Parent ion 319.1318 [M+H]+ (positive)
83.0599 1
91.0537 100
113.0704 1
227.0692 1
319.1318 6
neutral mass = 318.1247
formula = C16H19ClN4O
diagnostic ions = 91.0537 = benzyl/tropylium
smiles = Cn1ncc(Cl)c1C(=O)N1CCN(Cc2ccccc2)CC1
instrument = Orbitrap ID-X
collision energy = NCE 30%
